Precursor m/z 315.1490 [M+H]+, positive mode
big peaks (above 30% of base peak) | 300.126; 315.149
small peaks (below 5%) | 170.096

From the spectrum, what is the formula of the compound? C21H18N2O
Peak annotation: 300.126 C20H16N2O+, 170.096 C12H12N+
Proposed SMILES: CN(C)c1ccc(C=C2C(=O)Nc3ccccc32)c2ccccc12
Which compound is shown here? MAZ51
Instrument: Orbitrap ID-X
CE: NCE 20%
